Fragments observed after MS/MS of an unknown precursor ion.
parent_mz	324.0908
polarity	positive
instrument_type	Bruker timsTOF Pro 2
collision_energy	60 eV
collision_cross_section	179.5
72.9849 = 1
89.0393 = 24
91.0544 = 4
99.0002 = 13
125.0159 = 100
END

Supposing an [M+H]+ ion, M works out to 324.0908 - 1.0073 = 323.0835 Da.
Accurate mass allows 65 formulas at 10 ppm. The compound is C18H14ClN3O (+3.0 ppm, 13 rings plus double bonds).
Diagnostic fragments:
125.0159 C7H6Cl+, loss of C11H9N3O; chlorobenzyl
91.0544 C7H7+, loss of C11H8ClN3O; benzyl/tropylium
89.0393 C7H5+, loss of C11H10ClN3O
Which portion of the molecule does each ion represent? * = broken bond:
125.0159 *Cc1ccccc1Cl
91.0544 *Cc1ccccc1
89.0393 *Cc1ccccc1
It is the C18H14ClN3O compound drawn as N#Cc1nc(Cc2ccccc2)oc1NCc1ccccc1Cl.
